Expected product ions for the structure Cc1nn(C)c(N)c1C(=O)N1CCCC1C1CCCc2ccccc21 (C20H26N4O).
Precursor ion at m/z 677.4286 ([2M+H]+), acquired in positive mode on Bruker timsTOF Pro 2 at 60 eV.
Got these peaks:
mz:138.067 int:536 [C6H8N3O+] | mz:195.069 int:65 | mz:202.160 int:176 [C14H20N+] | mz:339.216 int:1000 [C20H27N4O+]
